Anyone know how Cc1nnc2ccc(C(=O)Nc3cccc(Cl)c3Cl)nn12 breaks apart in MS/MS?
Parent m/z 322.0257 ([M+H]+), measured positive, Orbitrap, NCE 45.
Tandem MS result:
57.0446 5
94.0399 2
95.0476 4
123.9946 3 C6H3ClN+
132.9604 6
135.0663 91 C6H7N4+
159.9713 100 C6H4Cl2N+
187.9662 42 C7H4Cl2NO+
205.9765 3
322.0254 4 C13H10Cl2N5O+
